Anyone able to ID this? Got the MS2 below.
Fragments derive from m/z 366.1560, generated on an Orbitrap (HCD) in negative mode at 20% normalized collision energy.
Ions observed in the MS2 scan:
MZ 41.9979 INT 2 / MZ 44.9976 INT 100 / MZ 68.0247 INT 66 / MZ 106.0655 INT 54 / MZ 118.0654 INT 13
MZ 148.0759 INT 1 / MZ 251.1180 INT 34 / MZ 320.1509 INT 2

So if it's [M+HCOO]-, the molecule itself is 366.1560 - 44.9982 = 321.1578 Da.
Mass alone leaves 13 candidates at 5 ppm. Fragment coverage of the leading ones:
C13H19F4N5 +0.4 ppm, 99%
C10H23N7O3S -1.6 ppm, 99%
C18H19N5O -3.6 ppm, 100%
C11H24N5O4P +3.8 ppm, 99%
C10H21ClFN9 -4.5 ppm, 100%
Fragment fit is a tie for C18H19N5O and C10H21ClFN9. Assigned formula C18H19N5O (-3.6 ppm, RDBE 12).
Assign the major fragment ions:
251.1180 C16H15N2O-, loss of C3H5N3O2
118.0654 C8H8N-, loss of C11H12N4O3
106.0655 C7H8N-, loss of C12H12N4O3
68.0247 C2H2N3-, loss of C17H18N2O3
Explained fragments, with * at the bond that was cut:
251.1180 *CC(NC(=O)Nc1cccc(C)c1)c1ccccc1
118.0654 *CC(N*)c1ccccc1
106.0655 *Nc1cccc(C)c1
68.0247 *n1nccn1
Correct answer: Cc1cccc(NC(=O)NC(Cn2nccn2)c2ccccc2)c1 with formula C18H19N5O
